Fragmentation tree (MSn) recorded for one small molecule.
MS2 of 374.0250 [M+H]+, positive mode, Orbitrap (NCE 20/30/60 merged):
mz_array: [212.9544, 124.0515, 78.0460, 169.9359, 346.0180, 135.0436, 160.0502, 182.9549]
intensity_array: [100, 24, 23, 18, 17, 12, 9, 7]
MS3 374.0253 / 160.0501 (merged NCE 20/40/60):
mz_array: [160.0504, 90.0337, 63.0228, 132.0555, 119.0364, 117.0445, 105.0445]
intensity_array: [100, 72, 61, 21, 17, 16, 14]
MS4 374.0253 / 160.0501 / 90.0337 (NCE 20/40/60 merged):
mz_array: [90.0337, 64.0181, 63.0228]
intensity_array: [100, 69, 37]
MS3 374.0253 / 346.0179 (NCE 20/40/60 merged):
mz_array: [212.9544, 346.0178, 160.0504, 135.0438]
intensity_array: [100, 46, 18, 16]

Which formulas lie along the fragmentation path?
C15H13BrN5O2+, minus N2 gives C15H13BrN3O2+
Formula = C15H12BrN5O2
Smiles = COc1ccc(Br)c(C(=O)Nc2cccc(-c3nn[nH]n3)c2)c1
